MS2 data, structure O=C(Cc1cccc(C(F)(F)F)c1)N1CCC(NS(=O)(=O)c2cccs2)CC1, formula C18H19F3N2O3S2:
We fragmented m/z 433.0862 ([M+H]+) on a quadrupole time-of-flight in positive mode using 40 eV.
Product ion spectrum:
* Peak: 84.0816 / 100 (C5H10N+)
* Peak: 159.0422 / 70
* Peak: 270.1109 / 33 (C14H15F3NO+)
* Peak: 247.0577 / 11
* Peak: 146.9577 / 8
* Peak: 82.0657 / 6 (C5H8N+)
* Peak: 216.0634 / 5 (C10H9F3NO+)
* Peak: 250.1043 / 3 (C14H14F2NO+)
* Peak: 163.0533 / 2 (C5H11N2O2S+)
CCS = 192.2
